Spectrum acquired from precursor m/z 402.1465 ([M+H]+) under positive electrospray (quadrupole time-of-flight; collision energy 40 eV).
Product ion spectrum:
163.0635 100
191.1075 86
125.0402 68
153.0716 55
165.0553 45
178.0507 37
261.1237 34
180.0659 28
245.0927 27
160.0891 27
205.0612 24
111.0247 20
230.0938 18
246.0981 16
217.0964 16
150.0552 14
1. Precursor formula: C20H21FN3O5+
2. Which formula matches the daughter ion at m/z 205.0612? C10H9N2O3+
3. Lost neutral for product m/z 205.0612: C10H12FNO2
4. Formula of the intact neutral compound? C20H20FN3O5
5. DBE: 12
6. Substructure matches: amide, methoxy, benzene ring, aryl fluoride
7. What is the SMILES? c1(OC)cc(-c2nonc2NC(=O)C(CC)Oc2ccc(F)cc2)ccc1OC
